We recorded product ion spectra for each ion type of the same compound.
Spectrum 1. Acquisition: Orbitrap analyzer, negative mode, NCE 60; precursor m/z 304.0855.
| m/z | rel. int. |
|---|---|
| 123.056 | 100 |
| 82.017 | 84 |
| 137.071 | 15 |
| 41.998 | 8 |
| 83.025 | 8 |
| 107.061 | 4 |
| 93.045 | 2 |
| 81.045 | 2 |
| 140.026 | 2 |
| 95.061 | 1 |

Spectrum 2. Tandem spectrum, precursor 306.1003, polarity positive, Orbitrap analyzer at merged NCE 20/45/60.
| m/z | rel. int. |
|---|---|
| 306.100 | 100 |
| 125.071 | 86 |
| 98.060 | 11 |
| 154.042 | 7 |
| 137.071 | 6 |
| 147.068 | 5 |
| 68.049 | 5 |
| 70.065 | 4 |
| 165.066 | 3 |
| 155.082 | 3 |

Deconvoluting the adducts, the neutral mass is 305.0928 from 304.0855 as [M-H]-, 305.0930 from 306.1003 as [M+H]+.
Give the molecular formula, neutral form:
C15H16ClN3O2
Formula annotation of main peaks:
from the [M-H]- precursor, 123.056 C6H7N2O-, 107.061 C6H7N2-, 41.998 CNO-
Structural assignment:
Cc1ccc(NC(=O)Cn2cnc(C)c(C)c2=O)cc1Cl
